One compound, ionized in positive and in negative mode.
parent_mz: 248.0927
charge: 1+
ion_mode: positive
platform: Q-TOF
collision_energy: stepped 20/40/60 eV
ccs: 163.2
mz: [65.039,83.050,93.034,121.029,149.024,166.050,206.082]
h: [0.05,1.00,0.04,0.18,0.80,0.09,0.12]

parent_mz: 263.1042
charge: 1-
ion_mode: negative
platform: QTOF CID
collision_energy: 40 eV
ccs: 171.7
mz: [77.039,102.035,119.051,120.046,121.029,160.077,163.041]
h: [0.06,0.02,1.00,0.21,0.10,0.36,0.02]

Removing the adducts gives 264.1120 from 248.0927 as [M+H-NH3]+, 264.1115 from 263.1042 as [M-H]-.
Formula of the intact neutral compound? C13H16N2O4. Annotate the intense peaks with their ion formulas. from the [M+H-NH3]+ precursor, 206.082 C11H12NO3+, 166.050 C8H8NO3+, 149.024 C8H5O3+, 121.029 C7H5O2+, 83.050 C5H7O+. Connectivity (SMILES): CC(C)(CC(N)=O)NC(=O)c1ccc(C(=O)O)cc1.
